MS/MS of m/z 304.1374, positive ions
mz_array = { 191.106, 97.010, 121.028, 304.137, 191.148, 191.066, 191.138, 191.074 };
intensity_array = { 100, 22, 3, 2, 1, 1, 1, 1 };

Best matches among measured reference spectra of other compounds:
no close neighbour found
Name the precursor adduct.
[M+H]+
Candidate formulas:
C11H20F3NO5 (+2.5 ppm), C17H21NO2S (+2.7 ppm), C7H22FN7OS2 (-3.3 ppm); 15 CHNOPSFCl formulas within 5 ppm
Formula:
C17H21NO2S
Which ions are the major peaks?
191.106 C12H15O2+; 121.028 C7H5O2+; 97.010 C5H5S+
Annotated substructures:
amide, benzene ring, thiophene
Propose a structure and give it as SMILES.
c1cc(C(=O)NCc2cccs2)ccc1OCCC(C)C
What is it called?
4-(3-methylbutoxy)-N-(thiophen-2-ylmethyl)benzamide
Which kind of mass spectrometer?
Orbitrap ID-X
Energy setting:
20% (normalized)
